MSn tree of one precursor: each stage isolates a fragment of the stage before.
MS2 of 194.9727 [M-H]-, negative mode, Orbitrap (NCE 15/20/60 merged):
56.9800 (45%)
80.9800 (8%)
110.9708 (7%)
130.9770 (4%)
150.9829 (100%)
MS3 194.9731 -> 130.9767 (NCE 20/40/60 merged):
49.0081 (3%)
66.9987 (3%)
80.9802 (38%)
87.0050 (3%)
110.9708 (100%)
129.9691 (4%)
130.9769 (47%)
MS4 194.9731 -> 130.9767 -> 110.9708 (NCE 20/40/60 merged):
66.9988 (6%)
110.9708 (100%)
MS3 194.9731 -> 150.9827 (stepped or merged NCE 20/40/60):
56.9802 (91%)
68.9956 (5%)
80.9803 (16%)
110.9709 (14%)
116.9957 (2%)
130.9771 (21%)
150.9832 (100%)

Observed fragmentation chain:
C6H2F3O2S- -(CHFO2)-> C5HF2S- -(FH)-> C5FS-
C6H2F3O2S- -(CO2)-> C5H2F3S-
1. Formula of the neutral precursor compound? C6H3F3O2S
2. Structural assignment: O=C(O)c1ccc(C(F)(F)F)s1
